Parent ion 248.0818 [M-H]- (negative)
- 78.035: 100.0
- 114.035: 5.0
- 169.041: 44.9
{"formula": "C15H11N3O", "smiles": "O=C(Nc1cccc2ncccc12)c1cccnc1", "instrument": "Bruker timsTOF Pro 2", "collision_energy": "60 eV", "ccs": "155.4"}
